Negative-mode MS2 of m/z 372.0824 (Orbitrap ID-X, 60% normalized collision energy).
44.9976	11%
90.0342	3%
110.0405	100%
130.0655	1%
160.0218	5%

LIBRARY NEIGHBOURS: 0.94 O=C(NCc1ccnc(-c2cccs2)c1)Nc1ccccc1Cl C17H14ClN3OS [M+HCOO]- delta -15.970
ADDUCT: [M+HCOO]-
NEUTRAL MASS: 327.0842
FORMULA: C17H14FN3OS
FRAGMENTS: 110.0405 C6H5FN-
SMILES: O=C(NCc1cccnc1-c1cccs1)Nc1ccccc1F
